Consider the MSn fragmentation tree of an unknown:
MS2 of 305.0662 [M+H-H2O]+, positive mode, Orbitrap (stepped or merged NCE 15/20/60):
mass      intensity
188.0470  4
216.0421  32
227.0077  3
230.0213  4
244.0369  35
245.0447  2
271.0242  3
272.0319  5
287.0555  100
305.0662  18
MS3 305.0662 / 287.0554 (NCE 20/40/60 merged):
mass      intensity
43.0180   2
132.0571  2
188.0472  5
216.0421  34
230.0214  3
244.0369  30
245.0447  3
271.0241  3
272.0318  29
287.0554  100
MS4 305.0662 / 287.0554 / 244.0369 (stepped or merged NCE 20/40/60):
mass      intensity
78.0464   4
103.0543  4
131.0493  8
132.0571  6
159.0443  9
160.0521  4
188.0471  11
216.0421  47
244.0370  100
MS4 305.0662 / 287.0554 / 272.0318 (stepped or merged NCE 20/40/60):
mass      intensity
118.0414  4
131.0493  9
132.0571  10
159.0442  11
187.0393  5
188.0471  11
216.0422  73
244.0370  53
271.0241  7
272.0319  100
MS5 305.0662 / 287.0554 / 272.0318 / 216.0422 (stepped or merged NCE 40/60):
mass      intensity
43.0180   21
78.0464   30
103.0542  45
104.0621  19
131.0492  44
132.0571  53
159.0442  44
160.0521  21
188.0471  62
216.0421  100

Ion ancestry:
C15H13O7+, minus H2O gives C15H11O6+, minus C2H3O gives C13H8O5+
C15H13O7+, minus H2O gives C15H11O6+, minus CH3 gives C14H8O6+, minus C2O2 gives C12H8O4+
formula: C15H14O8
class: 1-benzopyrans
smiles: COC(=O)c1c(O)c(O)cc2oc3c(c(=O)c12)COC(C)(O)C3
name: methyl 3,7,8-trihydroxy-3-methyl-10-oxo-1,4-dihydropyrano[4,3-b]chromene-9-carboxylate
